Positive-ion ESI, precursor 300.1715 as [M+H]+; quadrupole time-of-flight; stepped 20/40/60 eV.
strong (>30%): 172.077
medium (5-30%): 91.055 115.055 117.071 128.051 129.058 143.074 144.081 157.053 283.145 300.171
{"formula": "C17H21N3O2", "smiles": "CC1CN(C(=O)c2ccc(C(C)(C)C#N)cc2)CC1C(N)=O"}
